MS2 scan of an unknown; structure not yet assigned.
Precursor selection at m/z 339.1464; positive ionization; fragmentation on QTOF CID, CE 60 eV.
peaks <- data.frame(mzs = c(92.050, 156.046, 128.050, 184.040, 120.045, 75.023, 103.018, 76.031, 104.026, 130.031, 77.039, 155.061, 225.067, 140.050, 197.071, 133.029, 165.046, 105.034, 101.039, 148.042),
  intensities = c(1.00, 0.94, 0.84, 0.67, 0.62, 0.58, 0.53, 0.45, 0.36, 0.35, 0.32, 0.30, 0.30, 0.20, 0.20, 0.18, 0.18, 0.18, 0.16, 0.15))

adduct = [M+H]+
neutral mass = 338.1379
precursor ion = C18H19N4O3+
fragments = 156.046 C10H6NO+, 128.050 C9H6N+, 120.045 C7H6NO+, 92.050 C6H6N+, 75.023 C6H3+
diagnostic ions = 77.039 = phenyl
formula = C18H18N4O3
rdbe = 12
groups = amide, benzene ring, pyridine
smiles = o1nc(C)c2cc(NC(=O)c3cccc(C(=O)NCCC)c3)cnc12
name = N1-{3-methyl-[1,2]oxazolo[5,4-b]pyridin-5-yl}-N3-propylbenzene-1,3-dicarboxamide
